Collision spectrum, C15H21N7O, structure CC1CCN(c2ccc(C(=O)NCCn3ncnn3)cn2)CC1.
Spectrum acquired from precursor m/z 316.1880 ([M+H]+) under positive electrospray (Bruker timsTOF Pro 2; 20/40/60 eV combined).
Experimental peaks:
mz[176.1315] = 51, mz[189.0778] = 21, mz[203.1185] = 100, mz[243.1612] = 18, mz[245.1766] = 83, mz[246.1669] = 37, mz[288.1824] = 99, mz[316.1886] = 40
CCS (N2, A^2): 182.1
